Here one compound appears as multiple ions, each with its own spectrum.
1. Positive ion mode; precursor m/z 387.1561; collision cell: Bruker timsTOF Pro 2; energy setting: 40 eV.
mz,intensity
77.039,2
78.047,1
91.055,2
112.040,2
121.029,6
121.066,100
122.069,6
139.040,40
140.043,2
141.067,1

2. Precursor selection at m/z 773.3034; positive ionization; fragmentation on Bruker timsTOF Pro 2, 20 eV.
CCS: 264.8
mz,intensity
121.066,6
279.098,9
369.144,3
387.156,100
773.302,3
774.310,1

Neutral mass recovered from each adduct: 386.1488 from 387.1561 as [M+H]+, 386.1481 from 773.3034 as [2M+H]+.
Formula	C20H22N2O6
Fragments	from the [2M+H]+ precursor, 387.156 C20H23N2O6+; 279.098 C13H15N2O5+; 121.066 C8H9O+
Name	5-[({1-[(4-methoxyphenyl)methyl]-5-oxopyrrolidin-3-yl}formamido)methyl]-2-methylfuran-3-carboxylic acid
Smiles	COc1ccc(CN2CC(C(=O)NCc3cc(C(=O)O)c(C)o3)CC2=O)cc1
